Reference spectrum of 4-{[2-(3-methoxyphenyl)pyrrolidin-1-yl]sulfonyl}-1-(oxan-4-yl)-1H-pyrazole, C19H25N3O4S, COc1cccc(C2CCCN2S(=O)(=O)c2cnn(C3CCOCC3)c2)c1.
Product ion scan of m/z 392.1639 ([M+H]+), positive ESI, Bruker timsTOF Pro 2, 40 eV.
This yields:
161.0971 / 100 "C11H13O+"; 215.0502 / 22; 130.9918 / 21 "C3H3N2O2S+"; 200.0498 / 11; 146.0734 / 10; 85.0660 / 8 "C5H9O+"; 119.0500 / 7 "C8H7O+"; 121.0680 / 7; 91.0553 / 7 "C7H7+"; 160.0186 / 7; 176.1083 / 5 "C11H14NO+"; 129.0705 / 5 "C10H9+"; 173.0966 / 4; 107.0499 / 4 "C7H7O+"; 105.0706 / 3 "C8H9+"; 159.0819 / 3 "C11H11O+"
